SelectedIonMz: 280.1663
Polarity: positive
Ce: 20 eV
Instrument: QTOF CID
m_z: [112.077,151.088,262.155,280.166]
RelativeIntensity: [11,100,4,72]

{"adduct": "[M+H]+", "candidate_formulas": "C11H22FN3O4 (-1.5 ppm), C14H21N3O3 (+2.6 ppm), C12H26NO4P (-3.3 ppm), C12H23F2N3S (+3.4 ppm), C14H24ClF2N (+8.9 ppm); 11 CHNOPSFCl formulas within 10 ppm", "formula": "C14H21N3O3", "fragments": "262.155 C14H20N3O2+, 151.088 C8H11N2O+, 112.077 C6H10NO+", "smiles": "CC(C)c1cc(C(=O)N2CCC(C(=O)O)CC2)nn1C"}
